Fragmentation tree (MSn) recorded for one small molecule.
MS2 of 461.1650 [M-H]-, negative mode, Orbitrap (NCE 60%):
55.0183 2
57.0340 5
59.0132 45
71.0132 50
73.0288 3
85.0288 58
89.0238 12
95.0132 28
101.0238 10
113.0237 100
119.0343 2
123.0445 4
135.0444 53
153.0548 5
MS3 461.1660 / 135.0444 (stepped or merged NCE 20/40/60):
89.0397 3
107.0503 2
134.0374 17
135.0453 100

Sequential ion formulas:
C20H29O12-, minus C12H22O10 gives C8H7O2-
1. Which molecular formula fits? C20H30O12
2. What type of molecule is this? Organic oxygen compounds / Organooxygen compounds
3. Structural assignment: CC1OC(OC2C(O)C(CO)OC(OCCc3ccc(O)c(O)c3)C2O)C(O)C(O)C1O
4. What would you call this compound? Verbasoside
5. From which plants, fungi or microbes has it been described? Rehmannia glutinosa, Barleria strigosa and others
